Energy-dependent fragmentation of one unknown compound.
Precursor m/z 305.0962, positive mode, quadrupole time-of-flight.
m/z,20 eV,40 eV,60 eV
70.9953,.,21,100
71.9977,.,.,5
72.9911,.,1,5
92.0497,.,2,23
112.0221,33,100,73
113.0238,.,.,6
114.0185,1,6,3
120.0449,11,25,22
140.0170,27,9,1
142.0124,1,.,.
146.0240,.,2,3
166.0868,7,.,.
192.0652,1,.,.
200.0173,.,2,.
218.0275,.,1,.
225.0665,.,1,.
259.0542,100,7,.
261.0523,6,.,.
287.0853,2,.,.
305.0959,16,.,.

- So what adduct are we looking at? [M+H]+
- Main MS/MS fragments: 259.0542 C13H11N2O2S+, 140.0170 C6H6NOS+, 120.0449 C7H6NO+, 112.0221 C5H6NS+, 92.0497 C6H6N+
- What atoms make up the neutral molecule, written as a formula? C15H16N2O3S
- Deduced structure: CCOC(=O)c1ccccc1NC(=O)Cc1csc(C)n1
